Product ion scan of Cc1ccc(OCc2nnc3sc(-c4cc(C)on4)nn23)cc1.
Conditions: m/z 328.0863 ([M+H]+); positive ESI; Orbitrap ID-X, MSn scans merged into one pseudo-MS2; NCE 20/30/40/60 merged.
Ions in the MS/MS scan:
strong (>30%): 83.9901 220.0288 221.0366
medium (5-30%): 56.9792 57.9870 126.0006 328.0863
weak (<5%): 43.0178 44.9793 109.0395 113.0040 131.0146 208.0286
